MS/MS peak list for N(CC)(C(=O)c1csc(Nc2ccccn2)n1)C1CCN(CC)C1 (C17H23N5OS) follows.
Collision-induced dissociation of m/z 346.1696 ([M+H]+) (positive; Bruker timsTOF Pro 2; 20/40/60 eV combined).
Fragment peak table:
70.0654 → 0.09 (C4H8N+)
78.0341 → 0.08 (C5H4N+)
96.0812 → 0.05 (C6H10N+)
98.0968 → 0.29 (C6H12N+)
105.0451 → 0.34
136.0094 → 0.03 (C6H4N2S+)
165.1391 → 0.03
176.0283 → 0.15 (C8H6N3S+)
178.0439 → 0.03 (C8H8N3S+)
193.1336 → 0.07
204.0233 → 0.26 (C9H6N3OS+)
206.0257 → 0.03
210.1602 → 0.06
252.1171 → 0.35 (C12H18N3OS+)
346.1704 → 1.00 (C17H24N5OS+)
Collision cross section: 186.5
